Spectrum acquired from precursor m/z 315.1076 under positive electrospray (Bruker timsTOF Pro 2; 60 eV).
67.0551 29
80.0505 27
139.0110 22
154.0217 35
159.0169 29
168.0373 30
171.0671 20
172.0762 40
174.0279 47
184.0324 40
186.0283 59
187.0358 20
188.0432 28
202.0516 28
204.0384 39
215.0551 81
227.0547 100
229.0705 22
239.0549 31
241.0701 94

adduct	[M+H]+
candidate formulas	C10H15ClN8O2 (-1.0 ppm), C13H13F3N4O2 (+4.0 ppm), C11H18N6OS2 (+6.3 ppm), C16H20F2S2 (+9.2 ppm), C14H19ClN2O4 (-9.6 ppm); 53 CHNOPSFCl formulas within 10 ppm
formula	C13H13F3N4O2
fragments	241.0701 C10H8F3N4+, 227.0547 C9H6F3N4+, 215.0551 C8H6F3N4+
groups	carboxylic acid, piperidine, pyrazole, trifluoromethyl
smiles	O=C(O)C1CCCN(c2nccn3nc(C(F)(F)F)cc23)C1
name	(3R)-1-[2-(trifluoromethyl)pyrazolo[1,5-a]pyrazin-4-yl]piperidine-3-carboxylic acid
